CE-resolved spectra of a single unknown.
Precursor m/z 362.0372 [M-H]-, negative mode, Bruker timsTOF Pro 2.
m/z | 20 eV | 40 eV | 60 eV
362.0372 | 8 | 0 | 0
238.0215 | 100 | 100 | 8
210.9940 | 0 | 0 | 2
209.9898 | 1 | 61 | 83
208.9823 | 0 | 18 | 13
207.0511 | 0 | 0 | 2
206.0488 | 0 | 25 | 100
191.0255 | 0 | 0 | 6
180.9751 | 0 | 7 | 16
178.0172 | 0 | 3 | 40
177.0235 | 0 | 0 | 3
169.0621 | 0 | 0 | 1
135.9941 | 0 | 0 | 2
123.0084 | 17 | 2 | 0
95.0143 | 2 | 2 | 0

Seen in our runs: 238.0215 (C10H9ClN3S-) tops the low-energy scan, 206.0488 (C10H9ClN3-) tops the high-energy scan.
fragments	238.0215 C10H9ClN3S-; 209.9898 C8H5ClN3S-; 206.0488 C10H9ClN3-; 178.0172 C8H5ClN3-; 123.0084 C6H3O3-
formula	C16H14ClN3O3S
smiles	c1(O)coc(CSc2nnc(-c3ccc(Cl)cc3)n2CC)cc1=O
